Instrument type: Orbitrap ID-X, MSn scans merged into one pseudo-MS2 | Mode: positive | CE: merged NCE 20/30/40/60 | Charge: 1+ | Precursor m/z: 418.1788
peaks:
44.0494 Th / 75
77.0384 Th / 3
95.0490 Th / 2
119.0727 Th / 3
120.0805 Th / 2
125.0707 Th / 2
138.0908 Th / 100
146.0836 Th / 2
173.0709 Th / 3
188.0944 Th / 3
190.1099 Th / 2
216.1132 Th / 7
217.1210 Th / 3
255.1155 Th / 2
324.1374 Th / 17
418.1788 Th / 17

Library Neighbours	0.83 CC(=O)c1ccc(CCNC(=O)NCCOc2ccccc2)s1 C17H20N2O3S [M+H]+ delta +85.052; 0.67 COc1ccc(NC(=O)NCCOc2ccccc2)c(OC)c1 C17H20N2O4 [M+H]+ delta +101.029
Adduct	[M+H]+
Candidate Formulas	C15H28N7O3PS (+0.8 ppm), C21H27N3O4S (-1.7 ppm), C12H26F3N9S2 (+2.5 ppm), C11H22F3N9O5 (+4.6 ppm); 64 CHNOPSFCl formulas within 5 ppm
Formula	C21H27N3O4S
Precursor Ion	C21H28N3O4S+
Fragments	324.1374 C15H22N3O3S+, 216.1132 C12H14N3O+, 138.0908 C8H12NO+, 44.0494 C2H6N+
Diagnostic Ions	77.0384 = phenyl
Smiles	CCCS(=O)(=O)N1CCc2ccc(NC(=O)NCCOc3ccccc3)cc2C1
